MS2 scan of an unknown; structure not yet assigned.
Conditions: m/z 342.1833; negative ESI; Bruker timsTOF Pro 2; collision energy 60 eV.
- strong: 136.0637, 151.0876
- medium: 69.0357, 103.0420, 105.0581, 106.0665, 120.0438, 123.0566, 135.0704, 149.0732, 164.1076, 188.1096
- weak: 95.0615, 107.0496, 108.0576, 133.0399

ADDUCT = [M-H]-
FRAGMENTS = 164.1076 C10H14NO-, 151.0876 C8H11N2O-, 149.0732 C8H9N2O-, 136.0637 C7H8N2O-, 123.0566 C6H7N2O-, 120.0438 C7H6NO-, 106.0665 C7H8N-, 105.0581 C7H7N-
FORMULA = C19H25N3O3
GROUPS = amide; benzene ring
SMILES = C(C)c1n[nH]c(=O)c(C(=O)Nc2cccc(COC(C)C)c2)c1CC
